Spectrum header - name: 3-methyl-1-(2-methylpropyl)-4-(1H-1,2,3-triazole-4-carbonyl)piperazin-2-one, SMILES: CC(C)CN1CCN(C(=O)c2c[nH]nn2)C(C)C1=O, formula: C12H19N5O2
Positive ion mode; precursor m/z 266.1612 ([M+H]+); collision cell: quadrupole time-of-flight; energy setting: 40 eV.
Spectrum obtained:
[68.0511, 10] <C4H6N+>; [70.0301, 14] <C3H4NO+>; [82.0662, 24] <C5H8N+>; [87.0562, 11]; [95.0364, 15] <C3H3N4+>;
[96.0198, 57] <C3H2N3O+>; [100.1128, 15] <C6H14N+>; [109.0769, 10] <C6H9N2+>; [137.0717, 32] <C7H9N2O+>; [139.0619, 100] <C5H7N4O+>;
[165.0777, 13] <C7H9N4O+>; [195.1247, 11] <C9H15N4O+>
